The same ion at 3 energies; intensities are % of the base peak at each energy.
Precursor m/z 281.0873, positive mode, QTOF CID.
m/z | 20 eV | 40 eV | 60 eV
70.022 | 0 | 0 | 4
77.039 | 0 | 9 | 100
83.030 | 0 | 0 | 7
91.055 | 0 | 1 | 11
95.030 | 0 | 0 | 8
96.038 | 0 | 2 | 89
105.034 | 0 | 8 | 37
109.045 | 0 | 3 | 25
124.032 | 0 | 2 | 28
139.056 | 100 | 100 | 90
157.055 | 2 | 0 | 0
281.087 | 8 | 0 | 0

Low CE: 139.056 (C8H8FO+) most intense. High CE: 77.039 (C6H5+) most intense.
1. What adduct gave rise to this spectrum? [M+H]+
2. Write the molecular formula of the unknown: C12H13FN4OS
3. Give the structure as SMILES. COc1ccc(CSc2nc(N)cc(N)n2)cc1F
4. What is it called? 2-{[(3-fluoro-4-methoxyphenyl)methyl]sulfanyl}pyrimidine-4,6-diamine
